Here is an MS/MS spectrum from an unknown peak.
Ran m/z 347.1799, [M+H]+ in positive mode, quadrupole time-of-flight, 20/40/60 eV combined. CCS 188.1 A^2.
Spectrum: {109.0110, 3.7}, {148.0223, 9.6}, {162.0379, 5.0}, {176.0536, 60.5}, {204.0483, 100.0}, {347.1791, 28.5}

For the [M+H]+ case the neutral comes to 347.1799 - 1.0073 = 346.1726 Da.
Taking C19H26N2O2S from the 53 candidates at 10 ppm (+3.2 ppm error, RDBE 8).
Fragment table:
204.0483 C11H10NOS+, loss of C8H17NO
176.0536 C10H10NS+, loss of C9H17NO2
162.0379 C9H8NS+, loss of C10H19NO2
148.0223 C8H6NS+, loss of C11H21NO2
So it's CC(C)OC1CCN(C(=O)CCCc2nc3ccccc3s2)CC1, which fits C19H26N2O2S.
